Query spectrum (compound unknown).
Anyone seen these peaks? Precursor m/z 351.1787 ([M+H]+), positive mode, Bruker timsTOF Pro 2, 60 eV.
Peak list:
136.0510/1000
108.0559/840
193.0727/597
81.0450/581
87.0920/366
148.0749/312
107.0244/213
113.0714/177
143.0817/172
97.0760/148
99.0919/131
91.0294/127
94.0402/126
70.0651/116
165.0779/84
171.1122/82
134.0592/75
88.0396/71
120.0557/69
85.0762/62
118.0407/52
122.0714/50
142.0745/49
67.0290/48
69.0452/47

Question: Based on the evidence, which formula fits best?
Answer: C15H22N6O4
Question: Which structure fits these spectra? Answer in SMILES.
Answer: CCOC(=O)N1CCN(Cc2nc3c([nH]2)c(=O)n(C)c(=O)n3C)CC1
